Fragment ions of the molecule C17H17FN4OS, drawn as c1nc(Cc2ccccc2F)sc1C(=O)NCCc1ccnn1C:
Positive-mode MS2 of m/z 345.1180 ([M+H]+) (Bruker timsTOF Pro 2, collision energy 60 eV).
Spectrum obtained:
82.0661 (2), 83.0302 (2), 83.0613 (2, C4H7N2+), 98.0066 (4), 109.0454 (100, C7H6F+), 109.0767 (26), 192.0287 (8, C10H7FNS+)
